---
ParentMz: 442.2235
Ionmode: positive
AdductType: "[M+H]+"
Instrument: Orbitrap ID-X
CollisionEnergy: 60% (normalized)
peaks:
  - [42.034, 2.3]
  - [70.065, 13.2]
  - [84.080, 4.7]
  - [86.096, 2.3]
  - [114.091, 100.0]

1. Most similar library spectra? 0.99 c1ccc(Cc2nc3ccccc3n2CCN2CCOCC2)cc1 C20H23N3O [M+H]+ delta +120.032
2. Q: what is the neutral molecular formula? C26H27N5O2
3. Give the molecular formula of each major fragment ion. 114.091 C6H12NO+; 84.080 C5H10N+; 70.065 C4H8N+
4. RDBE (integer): 16
5. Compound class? Organoheterocyclic compounds > Quinolines and derivatives
6. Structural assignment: c1ccc(-c2nn3c(c2-c2ccnc4cc(OCCN5CCOCC5)ccc24)CCC3)nc1
